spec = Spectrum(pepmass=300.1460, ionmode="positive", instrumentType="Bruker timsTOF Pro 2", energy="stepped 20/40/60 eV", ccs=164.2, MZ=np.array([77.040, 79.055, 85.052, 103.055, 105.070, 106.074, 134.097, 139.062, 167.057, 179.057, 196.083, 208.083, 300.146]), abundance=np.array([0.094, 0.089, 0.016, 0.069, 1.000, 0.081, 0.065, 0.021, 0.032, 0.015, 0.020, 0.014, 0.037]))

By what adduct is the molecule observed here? [M+H]+. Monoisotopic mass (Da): 299.1382. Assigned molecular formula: C15H17N5O2. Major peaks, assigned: 167.057 C6H7N4O2+; 134.097 C9H12N+; 105.070 C8H9+; 103.055 C8H7+; 79.055 C6H7+; 77.040 C6H5+. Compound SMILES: Cc1ccc(CN2CC(C(=O)Nc3nnc[nH]3)CC2=O)cc1.
